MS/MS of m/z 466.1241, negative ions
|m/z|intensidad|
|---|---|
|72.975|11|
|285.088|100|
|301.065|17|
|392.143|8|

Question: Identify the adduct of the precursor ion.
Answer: [M-H]-
Question: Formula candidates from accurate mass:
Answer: C24H22FN3O4S (-0.3 ppm), C14H26ClF4N7S2 (-0.4 ppm), C32H18FNO2 (-1.7 ppm), C25H23FNO5P (+3.4 ppm), C14H23ClF5N7OS (+4.3 ppm); 153 CHNOPSFCl formulas within 5 ppm
Question: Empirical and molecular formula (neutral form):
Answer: C24H22FN3O4S
Question: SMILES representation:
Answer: O=C(CSc1nc2c(oc3ccccc32)c(=O)n1CC1CCCO1)NCc1ccc(F)cc1
Question: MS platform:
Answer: Orbitrap ID-X
Question: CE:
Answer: NCE 30%
